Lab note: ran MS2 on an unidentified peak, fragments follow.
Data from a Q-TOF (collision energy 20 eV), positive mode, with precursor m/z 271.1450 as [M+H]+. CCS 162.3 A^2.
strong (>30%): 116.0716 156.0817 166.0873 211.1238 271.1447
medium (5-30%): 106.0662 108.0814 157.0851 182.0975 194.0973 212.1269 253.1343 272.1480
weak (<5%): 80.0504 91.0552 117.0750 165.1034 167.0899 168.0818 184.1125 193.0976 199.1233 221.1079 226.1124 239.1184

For [M+H]+ the neutral molecule weighs 271.1450 - 1.0073 = 270.1377.
Candidate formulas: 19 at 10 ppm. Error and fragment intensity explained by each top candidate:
C7H20FN6O2P +2.9 ppm, 87%
C16H18N2O2 +3.3 ppm, 91%
C9H15FN8O +9.0 ppm, 73%
Fragments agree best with C16H18N2O2, which has 9 rings plus double bonds and a +3.3 ppm error.
Going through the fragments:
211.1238 C14H15N2+, loss of C2H4O2
166.0873 C9H12NO2+, loss of C7H7N
156.0817 C11H10N+, loss of C5H9NO2
116.0716 C5H10NO2+, loss of C11H9N
108.0814 C7H10N+, loss of C9H9NO2
Final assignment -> 2-methoxy-1-{1-phenyl-1H,2H,3H,4H-pyrrolo[1,2-a]pyrazin-2-yl}ethan-1-one, C16H18N2O2, COCC(=O)N1CCn2cccc2C1c1ccccc1
